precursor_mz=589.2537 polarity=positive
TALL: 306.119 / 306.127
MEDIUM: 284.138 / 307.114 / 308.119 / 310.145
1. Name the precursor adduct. [2M+Na]+
2. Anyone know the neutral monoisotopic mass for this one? 283.1321
3. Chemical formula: C16H17N3O2
4. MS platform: Bruker timsTOF Pro 2
5. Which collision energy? 20 eV
6. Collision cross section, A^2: 242.6
